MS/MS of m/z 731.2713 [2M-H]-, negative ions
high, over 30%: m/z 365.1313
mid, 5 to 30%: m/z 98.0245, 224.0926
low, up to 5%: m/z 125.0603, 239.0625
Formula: C18H20F2N2O4
Fragments: 365.1313 C18H19F2N2O4-, 224.0926 C11H14NO4-, 98.0245 C4H4NO2-
Groups: carboxylic acid; amide; lactam; benzene ring; aryl fluoride
Name: 4-[1-(2,4-difluorophenyl)-5-oxopyrrolidine-3-amido]cyclohexane-1-carboxylic acid
Smiles: O=C(O)C1CCC(NC(=O)C2CC(=O)N(c3ccc(F)cc3F)C2)CC1
Instrument: Bruker timsTOF Pro 2
Collision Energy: 40 eV
Ccs: 275.6
